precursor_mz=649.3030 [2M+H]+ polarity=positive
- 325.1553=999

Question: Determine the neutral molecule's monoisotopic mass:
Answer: 324.1474
Question: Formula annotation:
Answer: C19H20N2O3
Question: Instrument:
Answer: Bruker timsTOF Pro 2
Question: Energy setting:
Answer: 20 eV
Question: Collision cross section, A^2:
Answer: 249.2
